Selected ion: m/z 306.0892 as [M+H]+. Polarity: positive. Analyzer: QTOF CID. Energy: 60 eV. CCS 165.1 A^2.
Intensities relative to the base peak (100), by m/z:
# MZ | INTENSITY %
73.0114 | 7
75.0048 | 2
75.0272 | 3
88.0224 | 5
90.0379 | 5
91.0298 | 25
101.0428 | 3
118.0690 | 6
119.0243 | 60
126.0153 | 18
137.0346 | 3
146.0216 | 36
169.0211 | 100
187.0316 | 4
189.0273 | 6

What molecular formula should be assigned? C12H14F3N3OS. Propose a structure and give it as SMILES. O=C(Nc1cccc(C(F)(F)F)n1)N1CCCSCC1.
